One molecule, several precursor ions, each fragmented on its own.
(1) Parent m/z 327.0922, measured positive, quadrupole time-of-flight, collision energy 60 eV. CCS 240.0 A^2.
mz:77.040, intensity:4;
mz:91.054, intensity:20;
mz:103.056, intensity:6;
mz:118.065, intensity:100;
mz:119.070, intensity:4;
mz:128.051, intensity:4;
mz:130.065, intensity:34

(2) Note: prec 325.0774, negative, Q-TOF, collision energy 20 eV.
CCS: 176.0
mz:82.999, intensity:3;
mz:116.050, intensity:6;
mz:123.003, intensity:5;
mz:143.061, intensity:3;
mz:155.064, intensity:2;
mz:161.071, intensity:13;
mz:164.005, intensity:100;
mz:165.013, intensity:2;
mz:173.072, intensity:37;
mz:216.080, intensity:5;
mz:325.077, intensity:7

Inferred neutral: 326.0849 from 327.0922 as [M+H]+, 326.0847 from 325.0774 as [M-H]-
{"formula": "C16H14N4O2S", "fragments": "from the [M-H]- precursor, 173.072 C10H9N2O-, 164.005 C7H4N2OS-, 161.071 C9H9N2O-, 123.003 C5H3N2S-, 116.050 C8H6N-", "smiles": "c1ccc2c(c1)CC(C(N)=O)N2Cc1nc(-c2cccs2)no1"}
